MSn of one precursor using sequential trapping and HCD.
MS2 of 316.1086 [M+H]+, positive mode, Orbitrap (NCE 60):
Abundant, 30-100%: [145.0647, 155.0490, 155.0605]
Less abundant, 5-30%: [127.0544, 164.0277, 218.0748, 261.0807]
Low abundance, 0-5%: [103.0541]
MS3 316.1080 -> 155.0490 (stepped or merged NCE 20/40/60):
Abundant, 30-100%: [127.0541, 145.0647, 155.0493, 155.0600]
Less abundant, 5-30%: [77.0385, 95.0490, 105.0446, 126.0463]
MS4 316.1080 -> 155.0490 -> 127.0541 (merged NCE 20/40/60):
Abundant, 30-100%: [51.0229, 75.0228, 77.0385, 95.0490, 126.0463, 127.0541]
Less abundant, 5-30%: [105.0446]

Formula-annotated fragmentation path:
C19H14N3O2+ -(C8H7N3O)-> C11H7O+ -(CO)-> C10H7+
- So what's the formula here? C19H13N3O2
- Translate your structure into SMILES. O=C(Nc1nnc(-c2ccccc2)o1)c1ccc2ccccc2c1
